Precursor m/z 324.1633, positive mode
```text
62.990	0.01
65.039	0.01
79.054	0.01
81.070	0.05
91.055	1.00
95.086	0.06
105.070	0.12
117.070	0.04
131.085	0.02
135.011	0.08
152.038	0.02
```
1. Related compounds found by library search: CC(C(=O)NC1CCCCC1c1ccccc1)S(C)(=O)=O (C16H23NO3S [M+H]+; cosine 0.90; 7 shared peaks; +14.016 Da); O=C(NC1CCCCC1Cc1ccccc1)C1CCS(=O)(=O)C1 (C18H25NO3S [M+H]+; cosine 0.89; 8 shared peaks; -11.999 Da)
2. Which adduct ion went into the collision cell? [M+H]+
3. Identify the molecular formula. C17H25NO3S
4. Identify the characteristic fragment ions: 91.055 = benzyl/tropylium
5. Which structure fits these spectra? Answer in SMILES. CC(C(=O)NC1CCCCC1Cc1ccccc1)S(C)(=O)=O
6. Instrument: Bruker timsTOF Pro 2
7. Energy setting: 40 eV
8. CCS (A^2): 171.1
